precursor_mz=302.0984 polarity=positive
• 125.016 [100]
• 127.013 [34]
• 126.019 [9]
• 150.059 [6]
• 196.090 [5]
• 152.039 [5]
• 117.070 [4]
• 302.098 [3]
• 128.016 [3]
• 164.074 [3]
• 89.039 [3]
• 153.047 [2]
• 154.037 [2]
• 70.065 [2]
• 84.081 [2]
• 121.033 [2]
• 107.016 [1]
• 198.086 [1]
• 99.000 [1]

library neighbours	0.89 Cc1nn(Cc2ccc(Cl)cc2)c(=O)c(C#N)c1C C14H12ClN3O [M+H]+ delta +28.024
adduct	[M+H]+
neutral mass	301.0903
formula	C14H20ClNO2S
fragments	196.090 C11H15ClN+; 152.039 C9H9Cl+; 150.059 C5H12NO2S+; 125.016 C7H6Cl+; 117.070 C9H9+
name	4-[3-(4-chlorophenyl)propyl]-3-methyl-1lambda6-thiomorpholine-1,1-dione
smiles	CC1CS(=O)(=O)CCN1CCCc1ccc(Cl)cc1
instrument	Bruker timsTOF Pro 2
collision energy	40 eV
ccs	161.5
